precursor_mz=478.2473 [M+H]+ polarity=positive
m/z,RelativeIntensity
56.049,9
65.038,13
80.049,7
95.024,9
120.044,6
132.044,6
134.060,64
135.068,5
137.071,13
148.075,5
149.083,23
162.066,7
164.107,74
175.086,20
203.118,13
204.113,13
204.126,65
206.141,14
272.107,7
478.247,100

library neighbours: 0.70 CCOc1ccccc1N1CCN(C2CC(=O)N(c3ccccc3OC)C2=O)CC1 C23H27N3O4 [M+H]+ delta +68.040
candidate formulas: C23H35N5O4S (-2.0 ppm), C14H34F2N9O5P (+2.4 ppm), C21H29F2N9O2 (-2.5 ppm); 80 CHNOPSFCl formulas within 5 ppm
formula: C23H35N5O4S
precursor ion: C23H36N5O4S+
fragments: 206.141 C12H18N2O+, 175.086 C10H11N2O+, 164.107 C10H14NO+, 149.083 C9H11NO+, 134.060 C8H8NO+
groups: amide, aniline nitrogen, sulfonamide, benzene ring, piperazine, pyrazole
smiles: CCCCNC(=O)c1cn(CCC)nc1S(=O)(=O)N1CCN(c2ccccc2OCC)CC1
instrument: Orbitrap ID-X, MSn scans merged into one pseudo-MS2
collision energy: merged NCE 20/40/45/60
